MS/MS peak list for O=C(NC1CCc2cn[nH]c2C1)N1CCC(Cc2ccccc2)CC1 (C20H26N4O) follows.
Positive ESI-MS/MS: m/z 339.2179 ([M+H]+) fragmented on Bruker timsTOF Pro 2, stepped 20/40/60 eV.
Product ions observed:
major (30-100%): 176.1442 [C12H18N+]	121.0769 [C7H9N2+]. moderate (5-30%): 339.2181 [C20H27N4O+]	91.0549 [C7H7+]. minor (0-5%): 219.1502 [C13H19N2O+]	202.1238 [C13H16NO+]	117.0707 [C9H9+]	94.0659 [C6H8N+].
CCS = 178.2
